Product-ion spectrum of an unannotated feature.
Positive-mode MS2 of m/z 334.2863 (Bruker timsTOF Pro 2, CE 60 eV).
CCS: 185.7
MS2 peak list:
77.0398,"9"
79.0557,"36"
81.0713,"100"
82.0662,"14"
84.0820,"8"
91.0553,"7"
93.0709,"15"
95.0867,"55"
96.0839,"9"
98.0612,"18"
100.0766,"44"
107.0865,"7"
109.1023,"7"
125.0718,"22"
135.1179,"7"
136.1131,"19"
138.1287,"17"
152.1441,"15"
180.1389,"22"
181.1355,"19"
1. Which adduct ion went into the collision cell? [M+H]+
2. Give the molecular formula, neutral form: C20H35N3O
3. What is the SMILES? C=C(C)CN1CCC(NC(=O)N2CCCC2C2CCCCC2)CC1
